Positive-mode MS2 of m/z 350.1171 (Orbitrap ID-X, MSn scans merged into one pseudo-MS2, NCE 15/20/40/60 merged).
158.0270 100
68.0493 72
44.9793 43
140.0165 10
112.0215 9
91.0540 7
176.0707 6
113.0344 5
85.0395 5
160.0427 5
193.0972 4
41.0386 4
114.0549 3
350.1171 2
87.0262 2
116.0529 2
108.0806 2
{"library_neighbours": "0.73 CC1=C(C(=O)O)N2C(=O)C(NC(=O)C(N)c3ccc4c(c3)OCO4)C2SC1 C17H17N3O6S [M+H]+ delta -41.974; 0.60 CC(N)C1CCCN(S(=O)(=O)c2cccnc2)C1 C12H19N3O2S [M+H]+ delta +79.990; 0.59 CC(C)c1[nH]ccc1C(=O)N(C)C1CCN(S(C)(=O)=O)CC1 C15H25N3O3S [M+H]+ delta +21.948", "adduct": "[M+H]+", "candidate_formulas": "C14H13F2N7O2 (-0.2 ppm), C16H19N3O4S (+0.6 ppm), C16H25ClFNS2 (-0.8 ppm), C13H23ClF3NO2S (+2.3 ppm), C13H17F6NO3 (-4.1 ppm); 47 CHNOPSFCl formulas within 5 ppm", "formula": "C16H19N3O4S", "fragments": "176.0707 C10H10NO2+; 158.0270 C6H8NO2S+; 140.0165 C6H6NOS+; 113.0344 C4H5N2O2+; 112.0215 C5H6NS+; 91.0540 C7H7+; 68.0493 C4H6N+; 44.9793 CHS+", "smiles": "CC1=C(C(=O)O)N2C(=O)C(NC(=O)C(N)C3=CCC=CC3)C2SC1", "name": "cephradine"}
